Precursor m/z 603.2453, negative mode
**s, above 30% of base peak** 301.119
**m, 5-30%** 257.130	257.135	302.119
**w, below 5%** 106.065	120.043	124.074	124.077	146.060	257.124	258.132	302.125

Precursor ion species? [2M-H]-
What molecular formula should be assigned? C16H18N2O4
Assign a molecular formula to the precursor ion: C32H35N4O8-
functional_groups: carboxylic acid, amide, benzene ring
Title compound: 3-{[3-(3,5-dimethyl-1,2-oxazol-4-yl)propyl]carbamoyl}benzoic acid
Suggested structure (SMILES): Cc1noc(C)c1CCCNC(=O)c1cccc(C(=O)O)c1
Instrument: Bruker timsTOF Pro 2
Collision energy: stepped 20/40/60 eV
Collision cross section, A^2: 249.6
